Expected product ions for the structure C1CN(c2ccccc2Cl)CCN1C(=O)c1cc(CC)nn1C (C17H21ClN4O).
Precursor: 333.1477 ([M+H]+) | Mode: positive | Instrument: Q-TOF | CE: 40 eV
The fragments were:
Ion m/z	I(rel)	ion
137.072	100	C7H9N2O+
154.042	10	C8H9ClN+
333.148	9	C17H22ClN4O+
223.064	6	C11H12ClN2O+
181.054	5	C9H10ClN2+
138.011	3	C7H5ClN+
111.092	2	C6H11N2+
70.029	2	C3H4NO+
Ion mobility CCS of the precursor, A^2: 185.2
